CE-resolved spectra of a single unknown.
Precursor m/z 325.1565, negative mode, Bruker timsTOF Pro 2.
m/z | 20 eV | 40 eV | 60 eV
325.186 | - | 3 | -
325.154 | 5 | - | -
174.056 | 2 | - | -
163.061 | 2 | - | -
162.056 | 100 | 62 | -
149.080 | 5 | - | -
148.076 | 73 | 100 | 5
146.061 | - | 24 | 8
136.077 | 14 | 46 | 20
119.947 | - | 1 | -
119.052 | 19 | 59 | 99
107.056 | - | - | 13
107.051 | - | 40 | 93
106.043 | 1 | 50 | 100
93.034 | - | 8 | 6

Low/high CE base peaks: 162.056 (C9H8NO2-) / 106.043 (C7H6O-).
Precursor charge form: [M-H]-. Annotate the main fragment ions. 162.056 C9H8NO2-, 148.076 C9H10NO-, 146.061 C9H8NO-, 136.077 C8H10NO-, 119.052 C8H7O-, 107.051 C7H7O-, 106.043 C7H6O-. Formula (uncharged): C19H22N2O3. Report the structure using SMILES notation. COc1ccccc1C1CC1NC(=O)NCCc1cccc(O)c1.
